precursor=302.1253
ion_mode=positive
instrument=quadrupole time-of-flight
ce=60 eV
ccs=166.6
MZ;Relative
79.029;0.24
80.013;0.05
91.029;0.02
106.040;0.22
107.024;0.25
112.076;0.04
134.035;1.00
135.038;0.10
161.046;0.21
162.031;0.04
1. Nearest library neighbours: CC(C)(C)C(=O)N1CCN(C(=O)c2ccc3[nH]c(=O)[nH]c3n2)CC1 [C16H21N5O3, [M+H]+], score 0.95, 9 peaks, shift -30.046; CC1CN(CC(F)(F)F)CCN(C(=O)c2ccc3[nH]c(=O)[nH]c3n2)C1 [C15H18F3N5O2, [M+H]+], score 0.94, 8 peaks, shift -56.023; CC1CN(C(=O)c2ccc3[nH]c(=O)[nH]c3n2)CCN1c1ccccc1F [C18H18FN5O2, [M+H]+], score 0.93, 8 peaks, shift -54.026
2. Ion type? [M+H]+
3. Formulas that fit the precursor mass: C11H24FNO3S2 (-0.5 ppm), C9H18F3N5OS (-1.3 ppm), C14H15N5O3 (+1.8 ppm), C14H18ClF2N3 (+7.6 ppm), C11H25ClNO4P (-9.8 ppm); 33 CHNOPSFCl formulas within 10 ppm
4. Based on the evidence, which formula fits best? C14H15N5O3
5. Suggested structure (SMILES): O=C(c1ccc2[nH]c(=O)[nH]c2n1)N1CCN(C(=O)C2CC2)C1
